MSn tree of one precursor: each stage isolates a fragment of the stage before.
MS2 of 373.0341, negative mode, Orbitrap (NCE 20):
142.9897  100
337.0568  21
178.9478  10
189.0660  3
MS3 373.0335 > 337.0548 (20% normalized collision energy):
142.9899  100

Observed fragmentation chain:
C13H14Cl2F3N2O3- -(ClH)-> C13H13ClF3N2O3-
adduct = [M+Cl]-
formula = C13H14ClF3N2O3
smiles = CCC(C)NC(=O)NC1(C(F)(F)F)Oc2ccc(Cl)cc2O1
name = N-(sec-butyl)-N'-[5-chloro-2-(trifluoromethyl)-1,3-benzodioxol-2-yl]urea
